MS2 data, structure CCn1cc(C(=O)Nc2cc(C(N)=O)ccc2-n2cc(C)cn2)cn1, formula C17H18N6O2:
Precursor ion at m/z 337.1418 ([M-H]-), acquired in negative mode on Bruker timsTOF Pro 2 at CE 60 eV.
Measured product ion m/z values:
81.0459	54	C4H5N2-
95.0606	3	C5H7N2-
117.0463	10	C7H5N2-
130.0540	76
143.0616	38
145.0770	100
155.0487	57
168.0566	29	C10H6N3-
170.0728	100	C10H8N3-
173.0598	65
186.0671	46	C10H8N3O-
188.0829	38	C10H10N3O-
198.0506	4
214.0640	2	C11H8N3O2-
Ion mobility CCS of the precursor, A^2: 185.8
